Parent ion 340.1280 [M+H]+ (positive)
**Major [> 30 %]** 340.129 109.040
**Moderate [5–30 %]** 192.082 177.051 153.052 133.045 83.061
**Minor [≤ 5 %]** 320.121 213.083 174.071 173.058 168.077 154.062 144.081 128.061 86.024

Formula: C16H16F3N3O2
Groups: amide, alcohol, benzene ring, pyrrolidine, pyrazole, trifluoromethyl
Smiles: Cn1nccc1C(=O)N1CC(O)CC1c1ccccc1C(F)(F)F
Instrument: Bruker timsTOF Pro 2
Collision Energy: stepped 20/40/60 eV
Ccs: 169.0
